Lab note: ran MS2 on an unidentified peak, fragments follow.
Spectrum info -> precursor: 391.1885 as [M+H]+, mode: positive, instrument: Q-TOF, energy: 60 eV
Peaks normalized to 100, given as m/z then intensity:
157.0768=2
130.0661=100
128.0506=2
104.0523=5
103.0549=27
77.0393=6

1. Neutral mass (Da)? 390.1804
2. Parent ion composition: C21H23N6O2+
3. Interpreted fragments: 130.0661 C9H8N+, 104.0523 C7H6N+, 103.0549 C8H7+, 77.0393 C6H5+
4. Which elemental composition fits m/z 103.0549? C8H7+
5. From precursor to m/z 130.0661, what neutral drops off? C12H15N5O2
6. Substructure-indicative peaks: 77.0393 = phenyl
7. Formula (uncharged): C21H22N6O2
8. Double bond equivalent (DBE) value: 14
9. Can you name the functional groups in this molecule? methoxy; tertiary amine; nitrile; benzene ring; piperidine
10. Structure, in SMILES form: COC1(c2nc(-c3cnccn3)no2)CCN(Cc2ccc(C#N)cc2C)CC1
